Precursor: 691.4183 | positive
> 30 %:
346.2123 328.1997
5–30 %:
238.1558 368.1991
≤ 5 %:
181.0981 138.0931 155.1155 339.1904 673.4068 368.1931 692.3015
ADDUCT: [2M+H]+
FORMULA: C19H27N3O3
FRAGMENTS: 346.2123 C19H28N3O3+; 238.1558 C12H20N3O2+; 181.0981 C9H13N2O2+; 138.0931 C8H12NO+
SMILES: N(CC(C)Oc1cccc(C)c1)C(=O)NC(C)Cc1c(C)noc1C
NAME: 3-[1-(3,5-dimethyl-1,2-oxazol-4-yl)propan-2-yl]-1-[2-(3-methylphenoxy)propyl]urea
INSTRUMENT: Bruker timsTOF Pro 2
COLLISION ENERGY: stepped 20/40/60 eV
CCS: 259.6
